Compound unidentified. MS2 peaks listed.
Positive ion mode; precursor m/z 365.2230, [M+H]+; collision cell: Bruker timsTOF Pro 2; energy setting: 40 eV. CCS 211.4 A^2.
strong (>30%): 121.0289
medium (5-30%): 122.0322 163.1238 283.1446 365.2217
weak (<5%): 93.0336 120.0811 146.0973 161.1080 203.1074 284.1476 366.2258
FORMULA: C23H28N2O2
SMILES: O=C(c1ccc(OC2CCCCC2)cc1)N1CCC(c2ccncc2)CC1
